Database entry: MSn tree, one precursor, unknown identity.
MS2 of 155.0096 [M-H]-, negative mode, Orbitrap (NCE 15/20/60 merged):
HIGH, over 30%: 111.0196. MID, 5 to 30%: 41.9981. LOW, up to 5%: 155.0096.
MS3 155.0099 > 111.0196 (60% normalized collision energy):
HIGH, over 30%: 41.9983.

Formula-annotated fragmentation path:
C5H3N2O4- -(CO2)-> C4H3N2O2-
Formula: C5H4N2O4
Class: Diazines / Pyrimidines and pyrimidine derivatives
Smiles: O=C(O)c1cc(=O)[nH]c(=O)[nH]1
Name: Orotate
